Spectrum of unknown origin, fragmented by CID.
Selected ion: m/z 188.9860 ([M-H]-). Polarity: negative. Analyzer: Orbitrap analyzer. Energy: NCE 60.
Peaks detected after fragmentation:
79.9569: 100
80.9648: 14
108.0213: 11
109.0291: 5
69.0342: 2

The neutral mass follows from [M-H]- as 188.9860 + 1.0073 = 189.9933 Da.
At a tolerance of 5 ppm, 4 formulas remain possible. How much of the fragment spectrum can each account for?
C8H3N2O2P +0.3 ppm, 0%
C4H8F2O2S2 -0.5 ppm, 1%
C9H3ClN2O -0.6 ppm, 0%
C6H6O5S -1.7 ppm, 100%
Second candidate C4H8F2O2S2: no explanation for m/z 79.9569. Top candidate C6H6O5S: O3S-.
Most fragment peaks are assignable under C6H6O5S, so it is kept (-1.7 ppm, RDBE 4).
Fragment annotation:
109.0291 C6H5O2-, loss of sulfur trioxide (O3S)
108.0213 C6H4O2-, loss of HO3S
80.9648 HO3S-, loss of C6H4O2
79.9569 O3S-, loss of C6H5O2; SO3 radical anion
Substructures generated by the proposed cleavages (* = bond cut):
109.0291 *c1cc(O)ccc1O
108.0213 *c1cc(O)ccc1O
80.9648 *S(=O)(=O)O
79.9569 *S(=O)(=O)O
The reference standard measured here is 2,5-Dihydroxybenzenesulfonic Acid, C6H6O5S, c1c(O)ccc(O)c1S(=O)(=O)O.
Ontology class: Benzene and substituted derivatives / Benzenesulfonic acids and derivatives
